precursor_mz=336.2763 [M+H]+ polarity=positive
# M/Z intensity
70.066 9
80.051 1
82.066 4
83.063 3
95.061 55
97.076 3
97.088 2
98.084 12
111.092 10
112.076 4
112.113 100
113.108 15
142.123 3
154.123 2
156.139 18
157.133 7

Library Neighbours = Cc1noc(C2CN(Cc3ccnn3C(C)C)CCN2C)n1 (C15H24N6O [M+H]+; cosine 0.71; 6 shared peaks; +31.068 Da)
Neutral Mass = 335.2685
Formula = C18H33N5O
Smiles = CC1CCN(CC(O)CN2CCN(Cc3nccn3C)CC2)CC1
Name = 1-{4-[(1-methyl-1H-imidazol-2-yl)methyl]piperazin-1-yl}-3-(4-methylpiperidin-1-yl)propan-2-ol
Instrument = Bruker timsTOF Pro 2
Collision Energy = 60 eV
Ccs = 180.3
